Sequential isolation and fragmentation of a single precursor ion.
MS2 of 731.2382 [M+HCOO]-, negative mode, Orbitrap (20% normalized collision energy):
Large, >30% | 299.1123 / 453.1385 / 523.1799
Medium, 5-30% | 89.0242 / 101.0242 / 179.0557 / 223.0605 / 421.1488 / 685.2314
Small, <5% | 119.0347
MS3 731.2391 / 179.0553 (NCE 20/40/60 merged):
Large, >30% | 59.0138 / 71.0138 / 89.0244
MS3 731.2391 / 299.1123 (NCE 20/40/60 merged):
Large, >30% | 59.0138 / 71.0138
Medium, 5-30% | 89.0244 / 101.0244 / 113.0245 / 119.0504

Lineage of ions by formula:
C32H43O19-, minus C26H32O13 gives C6H11O6-
C32H43O19-, minus C18H24O12 gives C14H19O7-
Q: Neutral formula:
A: C31H42O17
Q: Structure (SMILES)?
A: CC=C1C(OC2OC(CO)C(O)C(O)C2O)OC=C(C(=O)OC)C1CC(=O)OCC1OC(OCCc2ccc(O)cc2)C(O)C(O)C1O
Q: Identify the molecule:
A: Nuezhenide
